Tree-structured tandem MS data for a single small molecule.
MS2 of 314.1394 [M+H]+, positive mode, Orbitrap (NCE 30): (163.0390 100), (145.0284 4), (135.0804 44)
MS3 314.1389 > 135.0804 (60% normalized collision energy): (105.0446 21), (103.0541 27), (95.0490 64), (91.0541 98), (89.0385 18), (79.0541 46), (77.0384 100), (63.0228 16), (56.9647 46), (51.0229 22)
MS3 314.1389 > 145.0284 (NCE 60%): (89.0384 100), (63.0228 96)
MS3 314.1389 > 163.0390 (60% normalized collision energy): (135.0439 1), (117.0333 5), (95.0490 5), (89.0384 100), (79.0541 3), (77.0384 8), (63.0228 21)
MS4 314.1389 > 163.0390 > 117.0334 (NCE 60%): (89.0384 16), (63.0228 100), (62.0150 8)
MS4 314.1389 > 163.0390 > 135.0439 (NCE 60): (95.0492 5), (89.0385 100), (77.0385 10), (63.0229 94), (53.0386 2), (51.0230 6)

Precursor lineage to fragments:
C18H20NO4+ -(C9H9NO3)-> C9H11O+
C18H20NO4+ -(C9H15NO2)-> C9H5O2+
C18H20NO4+ -(C9H13NO)-> C9H7O3+ -(CH2O2)-> C8H5O+
C18H20NO4+ -(C9H13NO)-> C9H7O3+ -(CO)-> C8H7O2+
Formula	C18H19NO4
Class	Benzenoids / Phenols
Smiles	COc1ccc(CCNC(=O)C=Cc2ccc(O)c(O)c2)cc1
Name	N-Caffeoyl O-methyltyramine
